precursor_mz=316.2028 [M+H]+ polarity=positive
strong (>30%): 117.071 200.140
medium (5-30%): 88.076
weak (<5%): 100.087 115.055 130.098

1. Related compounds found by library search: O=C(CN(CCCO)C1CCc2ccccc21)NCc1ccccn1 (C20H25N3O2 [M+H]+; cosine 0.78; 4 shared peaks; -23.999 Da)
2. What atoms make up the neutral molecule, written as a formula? C18H25N3O2
3. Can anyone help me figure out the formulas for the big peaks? 200.140 C9H18N3O2+; 117.071 C9H9+; 88.076 C4H10NO+
4. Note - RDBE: 8
5. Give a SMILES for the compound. CCCc1nc(CN(CCCO)C2CCc3ccccc32)no1
6. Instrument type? Bruker timsTOF Pro 2
7. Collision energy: 20 eV
8. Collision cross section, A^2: 175.9
